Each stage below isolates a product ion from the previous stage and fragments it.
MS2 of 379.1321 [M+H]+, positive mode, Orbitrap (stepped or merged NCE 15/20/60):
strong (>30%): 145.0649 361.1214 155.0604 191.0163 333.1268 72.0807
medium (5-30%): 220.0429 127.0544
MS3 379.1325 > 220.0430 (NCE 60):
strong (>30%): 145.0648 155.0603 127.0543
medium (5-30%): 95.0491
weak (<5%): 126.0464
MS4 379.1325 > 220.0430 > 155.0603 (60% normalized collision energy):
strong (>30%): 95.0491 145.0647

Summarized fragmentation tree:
C18H23N2O5S+ -(C7H13NO3)-> C11H10NO2S+
Molecular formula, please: C18H22N2O5S. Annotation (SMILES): CC(C)(CNC(=O)CCNS(=O)(=O)c1ccc2ccccc2c1)C(=O)O. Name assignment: 2,2-dimethyl-3-[3-(naphthalene-2-sulfonamido)propanamido]propanoic acid.
